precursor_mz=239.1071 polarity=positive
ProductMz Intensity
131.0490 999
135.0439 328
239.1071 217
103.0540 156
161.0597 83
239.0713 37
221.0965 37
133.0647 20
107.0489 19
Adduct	[M+H]+
Formula	C16H14O2
Fragments	221.0965 C16H13O+, 161.0597 C10H9O2+, 135.0439 C8H7O2+, 131.0490 C9H7O+, 103.0540 C8H7+
Neutral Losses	H2O (water) to 221.0965; C6H6 (benzene) to 161.0597
Name	4'-Methoxychalcone
Smiles	COc1ccc(C(=O)C=Cc2ccccc2)cc1
Instrument	Orbitrap ID-X
Collision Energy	30% (normalized)
